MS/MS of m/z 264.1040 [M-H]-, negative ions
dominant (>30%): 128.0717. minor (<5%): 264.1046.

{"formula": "C14H16FNO3", "fragments": "128.0717 C6H10NO2-", "groups": "carboxylic acid; amide; benzene ring; piperidine; aryl fluoride", "smiles": "O=C(O)C1CCCCN1C(=O)Cc1ccc(F)cc1", "name": "(2R)-1-[2-(4-fluorophenyl)acetyl]piperidine-2-carboxylic acid", "instrument": "Bruker timsTOF Pro 2", "collision_energy": "20 eV", "ccs": "162.7"}
